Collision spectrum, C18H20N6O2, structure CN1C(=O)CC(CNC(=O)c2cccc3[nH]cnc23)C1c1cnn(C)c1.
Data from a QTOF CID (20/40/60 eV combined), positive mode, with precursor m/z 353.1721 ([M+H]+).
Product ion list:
mz,intensity,formula
145.040,100,C8H5N2O+
192.114,67,C10H14N3O+
174.067,36,C9H8N3O+
110.061,27,C6H8NO+
117.045,25,C7H5N2+
161.072,19,C9H9N2O+
133.077,15,C8H9N2+
353.172,12,C18H21N6O2+
Ion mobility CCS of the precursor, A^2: 185.0
